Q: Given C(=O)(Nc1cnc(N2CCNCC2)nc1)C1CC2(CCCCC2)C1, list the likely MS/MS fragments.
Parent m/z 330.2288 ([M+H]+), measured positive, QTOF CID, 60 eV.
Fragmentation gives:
{"peak_mz": [79.0543,81.0699,83.0606,95.0606,110.0717,111.0689,120.0558,123.0668,135.0671,136.0749,137.0828,138.0669,163.0988,191.0935,217.1088,287.1872],
 "rel": [4,11,3,4,32,6,6,3,3,10,100,10,10,66,5,5],
 "ann": ["C6H7+","C6H9+","C4H7N2+","","","","C6H6N3+","C5H7N4+","C6H7N4+","C8H10NO+","C6H9N4+","","C8H11N4+","C9H11N4O+","C11H13N4O+","C16H23N4O+"]}
Ion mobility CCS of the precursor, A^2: 195.7
